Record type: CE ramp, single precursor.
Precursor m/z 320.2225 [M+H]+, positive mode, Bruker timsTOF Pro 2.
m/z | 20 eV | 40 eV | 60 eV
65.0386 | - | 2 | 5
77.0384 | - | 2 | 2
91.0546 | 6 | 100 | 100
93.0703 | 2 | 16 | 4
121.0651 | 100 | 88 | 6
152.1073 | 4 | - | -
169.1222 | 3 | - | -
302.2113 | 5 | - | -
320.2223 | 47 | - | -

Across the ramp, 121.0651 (C8H9O+) is the base peak at the low end and 91.0546 (C7H7+) at the high end.
Neutral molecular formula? C19H29NO3
Name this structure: N-[(2-methoxyphenyl)methyl]-N-methyl-2-[2-(propan-2-yl)oxan-4-yl]acetamide
2D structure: COc1ccccc1CN(C)C(=O)CC1CCOC(C(C)C)C1
